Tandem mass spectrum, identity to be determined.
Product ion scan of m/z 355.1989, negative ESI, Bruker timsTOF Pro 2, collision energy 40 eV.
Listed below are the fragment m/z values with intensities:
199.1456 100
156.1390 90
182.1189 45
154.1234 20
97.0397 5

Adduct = [M+HCOO]-
Formula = C15H26N4O3
Smiles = C1CCCCC1C(C)(CO)NC(=O)NCCc1nc(C)no1
